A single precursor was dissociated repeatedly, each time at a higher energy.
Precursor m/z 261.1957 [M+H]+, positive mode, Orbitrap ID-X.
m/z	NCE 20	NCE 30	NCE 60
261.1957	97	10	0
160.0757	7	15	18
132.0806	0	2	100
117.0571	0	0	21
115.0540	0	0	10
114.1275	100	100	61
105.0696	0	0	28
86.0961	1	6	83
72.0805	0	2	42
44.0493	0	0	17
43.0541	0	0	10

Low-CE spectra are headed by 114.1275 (C7H16N+); high-CE spectra are headed by 132.0806 (C9H10N+).
{"fragments": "160.0757 C10H10NO+; 132.0806 C9H10N+; 117.0571 C8H7N+; 114.1275 C7H16N+; 105.0696 C8H9+; 86.0961 C5H12N+; 72.0805 C4H10N+", "formula": "C16H24N2O", "class": "Organoheterocyclic compounds > Indoles and derivatives > Indolines", "smiles": "CCCN(CCC)CCc1cccc2c1CC(=O)N2", "name": "ropinirole"}
